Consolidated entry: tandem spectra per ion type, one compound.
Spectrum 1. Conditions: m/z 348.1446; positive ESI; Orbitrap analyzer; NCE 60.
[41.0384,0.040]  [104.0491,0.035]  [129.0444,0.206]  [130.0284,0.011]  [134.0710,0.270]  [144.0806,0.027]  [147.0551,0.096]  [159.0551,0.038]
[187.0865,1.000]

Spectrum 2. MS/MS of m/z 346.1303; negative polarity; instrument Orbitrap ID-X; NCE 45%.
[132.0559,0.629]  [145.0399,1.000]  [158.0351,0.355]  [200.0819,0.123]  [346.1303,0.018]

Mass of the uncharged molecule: 347.1373 from 348.1446 as [M+H]+, 347.1376 from 346.1303 as [M-H]-.
Identify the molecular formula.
C19H17N5O2
Major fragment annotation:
from the [M+H]+ precursor, 187.0865 C11H11N2O+, 147.0551 C8H7N2O+, 134.0710 C7H8N3+, 129.0444 C8H5N2+, 41.0384 C3H5+
Annotation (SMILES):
CCC(C(=O)Nc1nc2ccccc2[nH]1)n1cnc2ccccc2c1=O
